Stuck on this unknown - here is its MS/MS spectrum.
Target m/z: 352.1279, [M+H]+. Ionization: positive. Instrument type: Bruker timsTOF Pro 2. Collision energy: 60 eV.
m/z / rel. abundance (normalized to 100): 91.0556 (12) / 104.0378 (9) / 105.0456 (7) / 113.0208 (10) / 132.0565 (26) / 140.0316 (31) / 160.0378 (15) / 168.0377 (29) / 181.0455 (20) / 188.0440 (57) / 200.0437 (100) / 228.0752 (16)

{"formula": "C17H16F3N3O2", "smiles": "n1(CC(O)COc2cccc(C)c2)nc(C(F)(F)F)c2cnccc21"}
